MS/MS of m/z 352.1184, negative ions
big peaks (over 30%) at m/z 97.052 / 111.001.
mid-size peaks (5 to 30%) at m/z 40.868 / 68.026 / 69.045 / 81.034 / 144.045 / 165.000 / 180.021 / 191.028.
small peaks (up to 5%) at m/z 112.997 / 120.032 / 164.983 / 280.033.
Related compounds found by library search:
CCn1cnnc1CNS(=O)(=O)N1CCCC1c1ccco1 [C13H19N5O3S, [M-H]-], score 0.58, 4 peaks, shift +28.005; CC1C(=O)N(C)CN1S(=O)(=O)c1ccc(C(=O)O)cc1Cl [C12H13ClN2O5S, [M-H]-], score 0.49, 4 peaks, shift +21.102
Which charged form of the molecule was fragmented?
[M+HCOO]-
Exact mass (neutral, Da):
307.1200
Candidate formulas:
C14H18ClN5O (+0.7 ppm), C17H19F2NS (-1.4 ppm), C11H19ClFN5O2 (-3.0 ppm), C11H18FN3O6 (+7.3 ppm), C9H20F3N3O3S (+8.0 ppm); 39 CHNOPSFCl formulas within 10 ppm
Neutral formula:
C14H18ClN5O
Give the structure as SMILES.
CCn1ncnc1CNC(=O)NC(C)c1ccc(Cl)cc1
Give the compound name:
1-[(1R)-1-(4-chlorophenyl)ethyl]-3-[(1-ethyl-1H-1,2,4-triazol-5-yl)methyl]urea
MS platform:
Bruker timsTOF Pro 2
Which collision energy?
60 eV
Collision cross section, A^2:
181.9
